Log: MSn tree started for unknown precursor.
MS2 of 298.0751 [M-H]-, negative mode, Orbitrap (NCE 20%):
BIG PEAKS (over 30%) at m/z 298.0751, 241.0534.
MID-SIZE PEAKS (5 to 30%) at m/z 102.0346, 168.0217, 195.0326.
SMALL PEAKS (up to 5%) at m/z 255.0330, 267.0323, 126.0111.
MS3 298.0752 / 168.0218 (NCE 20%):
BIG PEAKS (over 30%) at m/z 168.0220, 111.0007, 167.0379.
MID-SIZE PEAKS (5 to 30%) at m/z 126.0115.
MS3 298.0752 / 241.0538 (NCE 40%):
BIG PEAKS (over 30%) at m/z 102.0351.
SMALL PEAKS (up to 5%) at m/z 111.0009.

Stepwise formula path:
C16H13ClN3O-, minus C8H6N2 gives C8H7ClNO-
C16H13ClN3O-, minus C2H3NO gives C14H10ClN2-
formula	C16H14ClN3O
smiles	CNC(=O)c1cc(Cl)ccc1NCc1ccc(C#N)cc1
